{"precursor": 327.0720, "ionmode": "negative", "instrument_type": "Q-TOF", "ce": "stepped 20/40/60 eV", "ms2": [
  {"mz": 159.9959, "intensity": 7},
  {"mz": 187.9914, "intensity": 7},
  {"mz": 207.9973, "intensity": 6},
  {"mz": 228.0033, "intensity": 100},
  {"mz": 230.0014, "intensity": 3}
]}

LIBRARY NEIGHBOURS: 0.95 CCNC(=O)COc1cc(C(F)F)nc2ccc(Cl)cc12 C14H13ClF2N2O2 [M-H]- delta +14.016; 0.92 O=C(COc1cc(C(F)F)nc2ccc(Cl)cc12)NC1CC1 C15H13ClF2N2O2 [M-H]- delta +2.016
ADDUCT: [M-H]-
NEUTRAL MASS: 328.0790
FORMULA: C15H15ClF2N2O2
SMILES: CC(C)NC(=O)COc1cc(C(F)F)nc2ccc(Cl)cc12
